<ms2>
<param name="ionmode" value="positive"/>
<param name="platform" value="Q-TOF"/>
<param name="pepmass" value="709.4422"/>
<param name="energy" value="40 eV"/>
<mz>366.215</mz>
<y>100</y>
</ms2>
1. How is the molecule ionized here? [2M+Na]+
2. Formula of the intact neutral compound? C20H29N3O2
3. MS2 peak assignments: 366.215 C20H29N3NaO2+
4. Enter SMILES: Cc1ccc(CC(C)NC(=O)N2CCCC2C(=O)NC2CC2)c(C)c1
5. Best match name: N2-cyclopropyl-N1-[1-(2,4-dimethylphenyl)propan-2-yl]pyrrolidine-1,2-dicarboxamide
